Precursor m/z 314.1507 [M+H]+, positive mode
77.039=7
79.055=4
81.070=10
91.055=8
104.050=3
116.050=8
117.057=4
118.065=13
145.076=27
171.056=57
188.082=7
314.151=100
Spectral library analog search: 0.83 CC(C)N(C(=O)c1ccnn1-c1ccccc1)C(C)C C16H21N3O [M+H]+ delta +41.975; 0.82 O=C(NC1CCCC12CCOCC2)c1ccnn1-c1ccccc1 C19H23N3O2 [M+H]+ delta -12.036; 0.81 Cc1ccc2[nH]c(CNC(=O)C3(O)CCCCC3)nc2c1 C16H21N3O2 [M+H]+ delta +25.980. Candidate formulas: C10H19N9OS (+0.3 ppm), C9H21ClFN7O2 (+1.6 ppm), C17H19N3O3 (+2.5 ppm), C12H25FNO5P (-6.4 ppm), C14H23N3O3S (-8.3 ppm); 34 CHNOPSFCl formulas within 10 ppm. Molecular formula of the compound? C17H19N3O3. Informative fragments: 77.039 = phenyl. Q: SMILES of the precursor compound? O=C(NC1CCC(C(=O)O)CC1)c1ccnn1-c1ccccc1. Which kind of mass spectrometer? Bruker timsTOF Pro 2. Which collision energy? 20/40/60 eV combined. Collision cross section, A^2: 176.7.
